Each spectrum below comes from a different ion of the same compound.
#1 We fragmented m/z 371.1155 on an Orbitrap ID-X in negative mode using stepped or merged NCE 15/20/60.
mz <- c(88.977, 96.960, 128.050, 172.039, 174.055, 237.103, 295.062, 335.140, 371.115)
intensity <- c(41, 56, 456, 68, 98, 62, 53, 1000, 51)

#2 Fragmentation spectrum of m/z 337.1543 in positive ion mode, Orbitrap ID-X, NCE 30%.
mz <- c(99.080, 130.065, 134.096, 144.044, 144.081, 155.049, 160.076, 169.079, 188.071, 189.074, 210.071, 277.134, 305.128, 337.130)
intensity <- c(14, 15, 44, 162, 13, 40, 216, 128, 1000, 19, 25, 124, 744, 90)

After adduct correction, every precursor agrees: 336.1461 from 371.1155 as [M+Cl]-, 336.1470 from 337.1543 as [M+H]+.
Q: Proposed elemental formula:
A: C20H20N2O3
Q: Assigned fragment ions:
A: from the [M+H]+ precursor, 305.128 C19H17N2O2+, 277.134 C18H17N2O+, 188.071 C11H10NO2+, 160.076 C10H10NO+, 144.044 C9H6NO+
Q: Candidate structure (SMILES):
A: COC(=O)c1cn(CC(=O)Nc2cccc(C)c2C)c2ccccc12
